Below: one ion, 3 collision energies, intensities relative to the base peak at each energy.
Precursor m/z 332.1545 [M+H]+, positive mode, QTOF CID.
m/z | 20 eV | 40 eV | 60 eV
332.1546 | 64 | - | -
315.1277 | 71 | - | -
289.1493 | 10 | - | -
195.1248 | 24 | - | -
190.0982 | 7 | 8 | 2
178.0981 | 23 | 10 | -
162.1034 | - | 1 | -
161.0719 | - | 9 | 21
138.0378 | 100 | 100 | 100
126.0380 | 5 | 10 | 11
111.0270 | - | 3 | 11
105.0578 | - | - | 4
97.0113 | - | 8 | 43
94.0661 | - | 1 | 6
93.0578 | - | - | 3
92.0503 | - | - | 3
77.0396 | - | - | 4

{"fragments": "315.1277 C16H19N4OS+; 195.1248 C9H15N4O+; 178.0981 C9H12N3O+; 161.0719 C9H9N2O+; 138.0378 C7H8NS+; 126.0380 C6H8NS+", "formula": "C16H21N5OS", "smiles": "NC(=O)c1cnn2c1CC(CNCc1nc3c(s1)CCC3)CC2"}
